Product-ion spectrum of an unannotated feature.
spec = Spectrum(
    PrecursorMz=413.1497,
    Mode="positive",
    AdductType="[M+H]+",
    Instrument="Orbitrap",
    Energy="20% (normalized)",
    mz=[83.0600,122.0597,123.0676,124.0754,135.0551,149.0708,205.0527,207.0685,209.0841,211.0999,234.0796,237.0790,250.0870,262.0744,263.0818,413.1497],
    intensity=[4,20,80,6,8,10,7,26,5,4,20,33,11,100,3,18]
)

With [M+H]+ as the ion type, we get M = 413.1497 - 1.0073 = 412.1424.
Mass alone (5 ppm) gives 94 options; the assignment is C20H21ClN6O2, error +2.4 ppm, RDBE 13.
Top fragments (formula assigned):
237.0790 C12H14ClN2O+, loss of C8H8N4O
211.0999 C11H16ClN2+, loss of C9H6N4O2
209.0841 C11H14ClN2+, loss of C9H8N4O2
207.0685 C11H12ClN2+, loss of C9H10N4O2
205.0527 C11H10ClN2+, loss of C9H12N4O2
What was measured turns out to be COc1ccc(-n2nnc(C(=O)N3CCN(c4cc(Cl)ccc4C)CC3)n2)cc1, i.e. C20H21ClN6O2.
